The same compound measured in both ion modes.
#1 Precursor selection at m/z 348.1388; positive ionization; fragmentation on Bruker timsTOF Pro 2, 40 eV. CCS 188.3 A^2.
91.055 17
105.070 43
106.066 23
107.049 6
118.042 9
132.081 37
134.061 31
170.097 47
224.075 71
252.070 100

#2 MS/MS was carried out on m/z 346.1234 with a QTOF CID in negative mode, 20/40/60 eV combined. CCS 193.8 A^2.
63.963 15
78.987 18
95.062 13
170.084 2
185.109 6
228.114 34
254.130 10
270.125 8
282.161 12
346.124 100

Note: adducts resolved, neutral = 347.1315 from 348.1388 as [M+H]+; 347.1307 from 346.1234 as [M-H]-.
FORMULA: C17H21N3O3S
FRAGMENTS: from the [M-H]- precursor, 282.161 C17H20N3O-, 228.114 C13H14N3O-, 95.062 C5H7N2-, 78.987 CH3O2S-, 63.963 O2S-
SMILES: Cc1cc(C)n(Cc2ccc(C(=O)NC3CCS(=O)(=O)C3)cc2)n1
